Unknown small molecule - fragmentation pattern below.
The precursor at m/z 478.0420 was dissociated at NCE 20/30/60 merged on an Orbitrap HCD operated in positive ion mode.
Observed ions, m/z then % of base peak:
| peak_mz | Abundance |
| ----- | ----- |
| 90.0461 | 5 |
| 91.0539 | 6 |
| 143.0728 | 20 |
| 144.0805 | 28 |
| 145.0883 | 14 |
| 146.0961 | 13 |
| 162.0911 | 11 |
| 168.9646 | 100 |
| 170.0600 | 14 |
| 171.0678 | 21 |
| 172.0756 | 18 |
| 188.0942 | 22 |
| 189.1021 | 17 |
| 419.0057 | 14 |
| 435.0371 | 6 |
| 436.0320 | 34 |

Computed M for [M+H]+: 478.0420 - 1.0073 = 477.0347
Allowing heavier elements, C20H20BrN3O4S fits at -2.2 ppm (RDBE 12).
The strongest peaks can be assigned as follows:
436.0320 C18H19BrN3O3S+, loss of ketene (C2H2O)
189.1021 C11H13N2O+, loss of C9H8BrNO3S
188.0942 C11H12N2O+, loss of C9H9BrNO3S
172.0756 C11H10NO+, loss of C9H11BrN2O3S
168.9646 C7H6Br+, loss of C13H15N3O4S
144.0805 C10H10N+, loss of C10H11BrN2O4S
143.0728 C10H9N+, loss of C10H12BrN2O4S
Candidate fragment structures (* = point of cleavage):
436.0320 *Nc1onc(C)c1-c1ccc(C)c(S(=O)(=O)NCc2ccc(Br)cc2)c1
189.1021 *Nc1onc(C)c1-c1ccc(C)c(*)c1
188.0942 *Nc1onc(C)c1-c1ccc(C)c(*)c1
172.0756 *c1cc(-c2c(C)noc2*)ccc1C
The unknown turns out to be N-[4-(3-{[(4-BROMOPHENYL)METHYL]SULFAMOYL}-4-METHYLPHENYL)-3-METHYL-1,2-OXAZOL-5-YL]ACETAMIDE; its formula is C20H20BrN3O4S and its SMILES is CC(=O)Nc1onc(C)c1-c1ccc(C)c(S(=O)(=O)NCc2ccc(Br)cc2)c1.
